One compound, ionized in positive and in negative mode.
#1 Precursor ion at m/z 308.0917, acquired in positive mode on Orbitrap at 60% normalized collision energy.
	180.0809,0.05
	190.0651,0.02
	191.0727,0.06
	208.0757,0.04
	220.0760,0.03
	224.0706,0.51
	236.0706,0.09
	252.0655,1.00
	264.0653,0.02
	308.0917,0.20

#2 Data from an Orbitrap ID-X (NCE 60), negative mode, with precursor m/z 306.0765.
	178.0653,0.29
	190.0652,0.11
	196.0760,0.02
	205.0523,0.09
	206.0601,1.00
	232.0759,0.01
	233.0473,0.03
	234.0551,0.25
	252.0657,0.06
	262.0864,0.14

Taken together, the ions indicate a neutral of 307.0844 from 308.0917 as [M+H]+; 307.0838 from 306.0765 as [M-H]-.
Elemental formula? C18H13NO4
Determine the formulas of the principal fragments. from the [M-H]- precursor, 262.0864 C17H12NO2-, 252.0657 C15H10NO3-, 234.0551 C15H8NO2-, 206.0601 C14H8NO-, 190.0652 C14H8N-
Write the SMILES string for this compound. O=C(O)c1cc(-c2ccc3c(c2)OCCO3)nc2ccccc12
Name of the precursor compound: 2-(2,3-dihydro-1,4-benzodioxin-6-yl)quinoline-4-carboxylic acid
